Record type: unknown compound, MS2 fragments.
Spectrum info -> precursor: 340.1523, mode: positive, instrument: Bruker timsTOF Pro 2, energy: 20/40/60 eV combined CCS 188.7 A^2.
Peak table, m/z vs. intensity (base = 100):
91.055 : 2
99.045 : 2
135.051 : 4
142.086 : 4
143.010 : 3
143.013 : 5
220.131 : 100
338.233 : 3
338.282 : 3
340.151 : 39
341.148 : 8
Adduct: [M+Na]+
Formula: C18H23NO4
Smiles: O(CC(=O)NC(C)C1CC2CCC1C2)C(=O)c1ccccc1O
Name: [(1-{bicyclo[2.2.1]heptan-2-yl}ethyl)carbamoyl]methyl 2-hydroxybenzoate
